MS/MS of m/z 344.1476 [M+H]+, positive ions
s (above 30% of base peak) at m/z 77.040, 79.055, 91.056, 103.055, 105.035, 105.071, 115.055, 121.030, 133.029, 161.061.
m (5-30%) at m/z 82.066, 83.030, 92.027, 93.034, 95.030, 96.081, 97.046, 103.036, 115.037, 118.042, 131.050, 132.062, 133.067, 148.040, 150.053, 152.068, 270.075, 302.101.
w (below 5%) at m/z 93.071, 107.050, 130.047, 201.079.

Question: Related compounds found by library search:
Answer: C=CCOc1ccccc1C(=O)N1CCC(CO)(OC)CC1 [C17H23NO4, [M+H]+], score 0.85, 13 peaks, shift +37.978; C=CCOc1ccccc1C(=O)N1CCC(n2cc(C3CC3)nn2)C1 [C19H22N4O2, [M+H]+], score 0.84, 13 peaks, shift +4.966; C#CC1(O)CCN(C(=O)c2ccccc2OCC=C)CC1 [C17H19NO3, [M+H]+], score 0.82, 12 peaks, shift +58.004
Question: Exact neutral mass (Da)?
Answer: 343.1395
Question: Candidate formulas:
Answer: C13H26ClNO7 (+1.6 ppm), C17H20F3NO3 (+2.3 ppm), C14H21N3O7 (+6.9 ppm); 54 CHNOPSFCl formulas within 10 ppm
Question: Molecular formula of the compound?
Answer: C17H20F3NO3
Question: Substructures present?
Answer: amide, methoxy, benzene ring, piperidine, trifluoromethyl
Question: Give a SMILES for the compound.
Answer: C=CCOc1ccccc1C(=O)N1CCC(OC)(C(F)(F)F)CC1
Question: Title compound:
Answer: 4-methoxy-1-[2-(prop-2-en-1-yloxy)benzoyl]-4-(trifluoromethyl)piperidine
Question: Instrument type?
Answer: Bruker timsTOF Pro 2
Question: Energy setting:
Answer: 60 eV
Question: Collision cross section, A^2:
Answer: 172.7
